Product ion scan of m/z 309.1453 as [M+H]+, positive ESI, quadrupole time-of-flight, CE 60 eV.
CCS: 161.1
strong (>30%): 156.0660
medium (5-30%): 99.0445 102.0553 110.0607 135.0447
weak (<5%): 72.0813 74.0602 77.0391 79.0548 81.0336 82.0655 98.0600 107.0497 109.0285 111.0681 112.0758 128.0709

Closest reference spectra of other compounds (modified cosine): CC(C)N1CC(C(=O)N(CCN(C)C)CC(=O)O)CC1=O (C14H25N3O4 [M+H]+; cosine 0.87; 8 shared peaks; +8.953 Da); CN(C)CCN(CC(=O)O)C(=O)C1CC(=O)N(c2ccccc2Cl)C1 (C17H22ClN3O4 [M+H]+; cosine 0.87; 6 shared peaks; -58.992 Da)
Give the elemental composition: C15H20N2O5
Which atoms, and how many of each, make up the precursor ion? C15H21N2O5+
Note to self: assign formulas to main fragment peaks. 156.0660 C7H10NO3+; 135.0447 C8H7O2+; 110.0607 C6H8NO+; 102.0553 C4H8NO2+; 77.0391 C6H5+
Informative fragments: 77.0391 = phenyl
Functional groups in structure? carboxylic acid, amide, tertiary amine, benzene ring
Any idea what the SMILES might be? O=C(C1COc2ccccc2O1)N(CCN(C)C)CC(=O)O
Compound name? 2-[1-(2,3-dihydro-1,4-benzodioxin-2-yl)-N-[2-(dimethylamino)ethyl]formamido]acetic acid
